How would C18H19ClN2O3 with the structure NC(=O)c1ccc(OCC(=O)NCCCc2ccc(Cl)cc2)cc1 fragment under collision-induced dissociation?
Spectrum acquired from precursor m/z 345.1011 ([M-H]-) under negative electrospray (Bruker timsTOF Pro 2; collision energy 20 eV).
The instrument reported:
mz:93.035 ab:3 | mz:135.058 ab:4 | mz:136.040 ab:100
mz:179.029 ab:4 | mz:287.097 ab:98 | mz:287.109 ab:16
mz:345.101 ab:5
